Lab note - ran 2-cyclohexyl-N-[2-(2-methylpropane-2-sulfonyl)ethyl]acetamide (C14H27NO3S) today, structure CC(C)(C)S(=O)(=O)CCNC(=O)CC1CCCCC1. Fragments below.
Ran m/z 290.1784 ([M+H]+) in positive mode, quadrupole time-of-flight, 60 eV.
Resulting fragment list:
67.0536(0.036) (C5H7+)
69.0700(0.070) (C5H9+)
79.0536(0.090) (C6H7+)
81.0698(0.050) (C6H9+)
83.0490(0.033) (C5H7O+)
83.0846(0.074) (C6H11+)
87.0667(0.032) (C4H9NO+)
92.0171(1.000) (C2H6NOS+)
97.1017(0.916) (C7H13+)
110.0274(0.813) (C2H8NO2S+)
125.0968(0.035) (C8H13O+)
126.0910(0.068) (C7H12NO+)
168.1378(0.024) (C10H18NO+)
